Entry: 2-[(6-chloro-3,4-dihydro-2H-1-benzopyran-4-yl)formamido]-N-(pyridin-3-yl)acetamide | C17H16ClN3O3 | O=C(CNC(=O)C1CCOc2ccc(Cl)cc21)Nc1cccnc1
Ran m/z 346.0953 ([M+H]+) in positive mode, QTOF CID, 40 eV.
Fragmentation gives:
{"mz": [95.061,103.055,107.061,131.050,132.058,135.056,139.032,152.083,167.026,179.026,196.053],
 "relInt": [32,10,12,3,11,2,34,14,100,4,3]}
